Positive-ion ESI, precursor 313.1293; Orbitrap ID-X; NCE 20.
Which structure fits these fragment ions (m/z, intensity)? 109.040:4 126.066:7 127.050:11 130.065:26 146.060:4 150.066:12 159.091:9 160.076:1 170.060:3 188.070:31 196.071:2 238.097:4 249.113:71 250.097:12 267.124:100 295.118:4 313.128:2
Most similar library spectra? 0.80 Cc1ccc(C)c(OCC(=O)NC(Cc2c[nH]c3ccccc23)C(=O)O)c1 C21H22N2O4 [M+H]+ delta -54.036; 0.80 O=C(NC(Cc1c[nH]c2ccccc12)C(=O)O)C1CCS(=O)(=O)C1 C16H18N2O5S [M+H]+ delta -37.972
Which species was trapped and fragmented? [M+H]+
Anyone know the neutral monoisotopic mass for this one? 312.1222
From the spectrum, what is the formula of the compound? C16H16N4O3
Propose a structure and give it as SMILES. Cc1cc(C(=O)NC(Cc2c[nH]c3ccccc23)C(=O)O)n[nH]1
Compound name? 3-(1H-indol-3-yl)-2-[(5-methyl-1H-pyrazol-3-yl)formamido]propanoic acid
